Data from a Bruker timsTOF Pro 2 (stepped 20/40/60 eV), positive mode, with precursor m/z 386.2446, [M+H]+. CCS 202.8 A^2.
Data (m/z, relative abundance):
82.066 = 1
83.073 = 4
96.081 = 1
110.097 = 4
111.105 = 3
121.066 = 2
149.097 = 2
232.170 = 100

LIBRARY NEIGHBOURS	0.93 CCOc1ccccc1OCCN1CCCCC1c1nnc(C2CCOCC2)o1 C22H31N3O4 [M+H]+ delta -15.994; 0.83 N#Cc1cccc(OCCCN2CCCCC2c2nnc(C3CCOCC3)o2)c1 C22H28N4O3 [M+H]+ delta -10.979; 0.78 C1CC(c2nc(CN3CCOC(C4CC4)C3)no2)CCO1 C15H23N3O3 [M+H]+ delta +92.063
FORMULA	C22H31N3O3
FRAGMENTS	232.170 C15H22NO+; 110.097 C7H12N+; 83.073 C5H9N+
RDBE	9
SMILES	CCc1cccc(OCCN2CCCCC2c2nnc(C3CCOCC3)o2)c1
